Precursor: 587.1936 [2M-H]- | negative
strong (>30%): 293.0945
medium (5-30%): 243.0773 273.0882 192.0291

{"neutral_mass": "294.1016", "formula": "C14H15FN2O4", "fragments": "293.0945 C14H14FN2O4-; 273.0882 C14H13N2O4-; 243.0773 C13H11N2O3-", "smiles": "O=C1COc2ccc(C(=O)N3CC(F)CC3CO)cc2N1", "instrument": "Bruker timsTOF Pro 2", "collision_energy": "40 eV", "ccs": "234.6"}
